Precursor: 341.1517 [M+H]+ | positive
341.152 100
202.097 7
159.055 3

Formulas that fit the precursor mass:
C17H25FN2S2 (+0.3 ppm), C17H17FN6O (-1.1 ppm), C17H25O5P (+1.4 ppm); 29 CHNOPSFCl formulas within 5 ppm
Which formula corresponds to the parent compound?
C17H17FN6O
How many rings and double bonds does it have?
12
Report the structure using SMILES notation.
Cn1c(N2CCN(c3ncc(F)cn3)CC2)nc2ccccc2c1=O
MS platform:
Orbitrap ID-X
Energy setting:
NCE 20
